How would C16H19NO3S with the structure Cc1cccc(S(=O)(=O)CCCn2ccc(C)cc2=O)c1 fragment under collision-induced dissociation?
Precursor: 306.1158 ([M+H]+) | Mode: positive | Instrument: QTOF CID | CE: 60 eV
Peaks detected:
150.092 / 5 C9H12NO+
139.022 / 4 C7H7OS+
122.061 / 3 C7H8NO+
111.027 / 4 C6H7S+
94.066 / 17 C6H8N+
92.050 / 8 C6H6N+
91.055 / 100 C7H7+
65.039 / 8
